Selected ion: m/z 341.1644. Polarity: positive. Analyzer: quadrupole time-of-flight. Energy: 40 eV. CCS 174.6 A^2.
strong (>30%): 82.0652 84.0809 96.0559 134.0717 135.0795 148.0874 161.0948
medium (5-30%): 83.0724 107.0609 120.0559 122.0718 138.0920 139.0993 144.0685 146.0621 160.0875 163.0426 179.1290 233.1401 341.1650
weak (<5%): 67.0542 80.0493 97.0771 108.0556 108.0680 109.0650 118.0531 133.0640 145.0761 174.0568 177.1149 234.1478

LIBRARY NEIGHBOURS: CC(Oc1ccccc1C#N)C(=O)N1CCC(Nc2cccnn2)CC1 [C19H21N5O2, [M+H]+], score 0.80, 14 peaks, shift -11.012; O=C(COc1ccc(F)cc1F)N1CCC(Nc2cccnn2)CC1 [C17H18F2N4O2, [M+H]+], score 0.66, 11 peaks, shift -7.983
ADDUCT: [M+H]+
NEUTRAL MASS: 340.1569
FORMULA: C15H24N4O3S
SMILES: CCCS(=O)(=O)C(C)C(=O)N1CCC(Nc2cccnn2)CC1
